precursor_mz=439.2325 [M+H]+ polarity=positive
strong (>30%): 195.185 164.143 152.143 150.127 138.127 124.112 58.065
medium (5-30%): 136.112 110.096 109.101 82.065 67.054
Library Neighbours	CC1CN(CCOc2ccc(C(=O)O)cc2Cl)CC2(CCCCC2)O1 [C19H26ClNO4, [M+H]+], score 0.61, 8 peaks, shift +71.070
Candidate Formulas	C24H33ClF2N2O (+0.6 ppm), C20H34F3N2O3P (-1.6 ppm), C22H29F3N4O2 (+2.2 ppm); 57 CHNOPSFCl formulas within 5 ppm
Formula	C22H29F3N4O2
Smiles	CC(C(=O)N1CC(=O)Nc2cc(C(F)(F)F)ccc21)N1CCCC2(CCN(C)CC2)C1
Instrument	Orbitrap ID-X
Collision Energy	NCE 60
